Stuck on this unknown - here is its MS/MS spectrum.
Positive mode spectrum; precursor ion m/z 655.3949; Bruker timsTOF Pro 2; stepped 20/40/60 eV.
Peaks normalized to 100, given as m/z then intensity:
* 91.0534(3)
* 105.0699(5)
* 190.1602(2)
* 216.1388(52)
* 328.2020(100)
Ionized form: [2M+H]+
What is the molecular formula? C19H25N3O2
Inferred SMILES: Cc1noc(C)c1NC(=O)N1CCCC(C)(c2ccccc2)CC1
